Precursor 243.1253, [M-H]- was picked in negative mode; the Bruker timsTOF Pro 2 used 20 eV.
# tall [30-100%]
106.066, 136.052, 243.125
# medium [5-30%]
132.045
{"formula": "C13H16N4O", "smiles": "c1c(C)cncc1CC(=O)Nc1[nH]nc(C)c1C", "name": "N-(3,4-dimethyl-1H-pyrazol-5-yl)-2-(5-methylpyridin-3-yl)acetamide"}
